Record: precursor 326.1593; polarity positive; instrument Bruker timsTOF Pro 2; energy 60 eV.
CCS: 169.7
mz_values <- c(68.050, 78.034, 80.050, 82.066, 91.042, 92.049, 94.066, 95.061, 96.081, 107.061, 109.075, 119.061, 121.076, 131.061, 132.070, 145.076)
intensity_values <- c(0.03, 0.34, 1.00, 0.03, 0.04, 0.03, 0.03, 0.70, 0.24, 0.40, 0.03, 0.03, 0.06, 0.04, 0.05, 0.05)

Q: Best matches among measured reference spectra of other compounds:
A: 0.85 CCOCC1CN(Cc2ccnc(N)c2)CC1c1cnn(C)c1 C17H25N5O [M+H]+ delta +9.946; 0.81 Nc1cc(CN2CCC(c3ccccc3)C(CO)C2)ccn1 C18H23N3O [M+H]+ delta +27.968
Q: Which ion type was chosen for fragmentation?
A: [M+H]+
Q: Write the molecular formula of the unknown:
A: C15H18F3N5
Q: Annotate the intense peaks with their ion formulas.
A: 107.061 C6H7N2+; 95.061 C5H7N2+; 80.050 C5H6N+
Q: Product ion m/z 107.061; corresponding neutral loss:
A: C9H12F3N3
Q: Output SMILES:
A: FC(F)(F)c1ccn(C2CCCN(Cc3ccnc(N)c3)C2)n1
